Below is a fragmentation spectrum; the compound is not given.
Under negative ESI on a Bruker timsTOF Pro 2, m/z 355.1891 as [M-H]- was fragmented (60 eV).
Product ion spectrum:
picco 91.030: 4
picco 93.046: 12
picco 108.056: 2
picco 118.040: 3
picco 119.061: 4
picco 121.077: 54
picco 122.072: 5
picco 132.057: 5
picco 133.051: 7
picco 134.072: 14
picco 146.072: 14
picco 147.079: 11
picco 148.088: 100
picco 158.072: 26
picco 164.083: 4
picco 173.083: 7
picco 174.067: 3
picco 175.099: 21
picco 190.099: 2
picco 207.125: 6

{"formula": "C18H24N6O2", "smiles": "C1CCCc2c1n[nH]c2C(=O)N1CC(OC)CC1c1nc(C2CC2)n[nH]1"}
